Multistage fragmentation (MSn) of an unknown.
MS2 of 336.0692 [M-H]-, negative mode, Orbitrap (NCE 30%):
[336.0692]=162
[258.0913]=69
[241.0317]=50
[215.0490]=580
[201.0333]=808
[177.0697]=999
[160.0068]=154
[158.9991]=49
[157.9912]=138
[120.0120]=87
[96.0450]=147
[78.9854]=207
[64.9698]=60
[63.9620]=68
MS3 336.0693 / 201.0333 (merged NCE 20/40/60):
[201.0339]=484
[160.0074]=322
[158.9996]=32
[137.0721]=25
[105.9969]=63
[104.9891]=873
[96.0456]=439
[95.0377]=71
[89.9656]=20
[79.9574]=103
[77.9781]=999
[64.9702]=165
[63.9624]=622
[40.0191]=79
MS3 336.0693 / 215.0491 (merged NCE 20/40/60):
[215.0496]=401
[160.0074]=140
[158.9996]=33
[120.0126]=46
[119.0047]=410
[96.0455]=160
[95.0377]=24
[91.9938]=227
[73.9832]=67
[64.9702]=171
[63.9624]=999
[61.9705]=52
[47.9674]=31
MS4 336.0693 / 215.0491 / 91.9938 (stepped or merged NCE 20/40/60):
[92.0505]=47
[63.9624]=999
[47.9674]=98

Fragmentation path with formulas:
C11H18N3O5S2-, minus C4H9NO2S gives C7H9N2O3S-
C11H18N3O5S2-, minus C3H7NO2S gives C8H11N2O3S-, minus C6H7N2O gives C2H4O2S-
Empirical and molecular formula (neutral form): C11H19N3O5S2. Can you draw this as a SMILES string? Cc1cc(CS(=O)(=O)N2CCN(S(C)(=O)=O)C(C)C2)on1.
